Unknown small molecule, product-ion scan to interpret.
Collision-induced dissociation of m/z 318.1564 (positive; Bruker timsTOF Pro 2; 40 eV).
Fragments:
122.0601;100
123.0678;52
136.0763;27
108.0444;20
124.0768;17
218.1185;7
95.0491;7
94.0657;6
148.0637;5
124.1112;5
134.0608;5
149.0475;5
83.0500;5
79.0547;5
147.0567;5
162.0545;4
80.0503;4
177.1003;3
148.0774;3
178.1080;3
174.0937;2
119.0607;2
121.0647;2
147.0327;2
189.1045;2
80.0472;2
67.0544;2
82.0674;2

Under [M+H]+, neutral M equals 318.1564 - 1.0073 = 317.1491 Da.
Considering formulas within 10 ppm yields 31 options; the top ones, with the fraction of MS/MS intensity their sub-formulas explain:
C15H19N5O3 +1.1 ppm, 98%
C13H24N3O4P -4.2 ppm, 93%
C9H20N9O2P +4.3 ppm, 97%
C13H16FN9 -6.8 ppm, 95%
C13H18F3N5O +8.8 ppm, 95%
The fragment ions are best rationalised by C15H19N5O3 (delta +1.1 ppm, RDBE 9).
Explaining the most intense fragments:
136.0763 C8H10NO+, loss of C7H10N4O2
124.0768 C7H10NO+, loss of C8H10N4O2
123.0678 C5H7N4+, loss of C10H13NO3
122.0601 C7H8NO+, loss of C8H12N4O2
108.0444 C6H6NO+, loss of C9H14N4O2
95.0491 C6H7O+, loss of C9H13N5O2
94.0657 C6H8N+, loss of C9H12N4O3
Substructure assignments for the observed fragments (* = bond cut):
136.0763 *CC(=O)Nc1ccc(*)cc1
124.0768 *Nc1ccc(OC)cc1
122.0601 *Nc1ccc(OC)cc1
108.0444 *Nc1ccc(O*)cc1
The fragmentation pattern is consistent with COc1ccc(NC(=O)Cn2nnnc2C2CCOCC2)cc1, formula C15H19N5O3.
